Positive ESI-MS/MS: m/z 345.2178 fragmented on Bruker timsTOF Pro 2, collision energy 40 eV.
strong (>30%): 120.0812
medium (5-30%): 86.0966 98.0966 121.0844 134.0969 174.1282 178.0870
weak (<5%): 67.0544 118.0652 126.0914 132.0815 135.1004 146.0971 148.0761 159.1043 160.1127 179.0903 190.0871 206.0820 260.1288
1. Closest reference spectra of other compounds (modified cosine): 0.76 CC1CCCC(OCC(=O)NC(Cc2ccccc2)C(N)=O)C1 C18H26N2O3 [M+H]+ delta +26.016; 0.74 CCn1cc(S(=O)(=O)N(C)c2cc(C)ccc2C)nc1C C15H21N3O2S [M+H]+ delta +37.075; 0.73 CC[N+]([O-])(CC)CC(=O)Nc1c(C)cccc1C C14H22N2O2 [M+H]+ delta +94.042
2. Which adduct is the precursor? [M+H]+
3. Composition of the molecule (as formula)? C20H28N2O3
4. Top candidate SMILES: Cc1ccc(N(CC(=O)N2CCCCC2)C(=O)COCC2CC2)cc1
